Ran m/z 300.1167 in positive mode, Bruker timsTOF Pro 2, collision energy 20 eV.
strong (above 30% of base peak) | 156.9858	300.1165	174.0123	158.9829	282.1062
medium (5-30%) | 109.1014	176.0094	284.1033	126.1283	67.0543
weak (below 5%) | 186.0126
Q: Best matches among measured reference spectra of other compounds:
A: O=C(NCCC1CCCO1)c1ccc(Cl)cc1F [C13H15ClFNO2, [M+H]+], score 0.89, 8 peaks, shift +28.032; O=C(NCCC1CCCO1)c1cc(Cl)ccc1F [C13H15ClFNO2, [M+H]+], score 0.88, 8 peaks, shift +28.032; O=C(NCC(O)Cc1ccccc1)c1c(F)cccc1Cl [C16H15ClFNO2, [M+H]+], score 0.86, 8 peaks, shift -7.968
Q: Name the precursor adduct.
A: [M+H]+
Q: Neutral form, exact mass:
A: 299.1088
Q: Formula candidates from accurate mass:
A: C15H19ClFNO2 (+2.0 ppm), C21H14FN (-5.4 ppm), C7H16F2N7O2P (+7.7 ppm), C12H17N3O6 (-7.7 ppm), C16H14FN3O2 (+8.1 ppm); 31 CHNOPSFCl formulas within 10 ppm
Q: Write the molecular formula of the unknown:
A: C15H19ClFNO2
Q: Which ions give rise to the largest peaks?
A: 282.1062 C15H18ClFNO+; 174.0123 C7H6ClFNO+; 156.9858 C7H3ClFO+; 126.1283 C8H16N+; 109.1014 C8H13+; 67.0543 C5H7+
Q: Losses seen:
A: H2O (water) to 282.1062
Q: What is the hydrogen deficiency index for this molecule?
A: 6
Q: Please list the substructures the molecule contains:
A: amide, alcohol, benzene ring, aryl fluoride, aryl chloride
Q: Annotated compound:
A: 2-chloro-N-(1-cyclopentyl-3-hydroxypropan-2-yl)-6-fluorobenzamide
Q: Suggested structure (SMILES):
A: C1CCCC1CC(CO)NC(=O)c1c(F)cccc1Cl
